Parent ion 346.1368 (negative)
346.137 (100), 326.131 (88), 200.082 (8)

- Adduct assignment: [M-H]-
- Write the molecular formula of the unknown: C18H19F2N3O2
- Annotated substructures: amide, benzene ring, pyrimidine
- Structure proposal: O=C(Nc1cccc(Cn2cccnc2=O)c1)C1CCCC(F)(F)C1
- Give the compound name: 3,3-difluoro-N-{3-[(2-oxo-1,2-dihydropyrimidin-1-yl)methyl]phenyl}cyclohexane-1-carboxamide
- Instrument: Orbitrap ID-X
- Which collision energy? NCE 20%
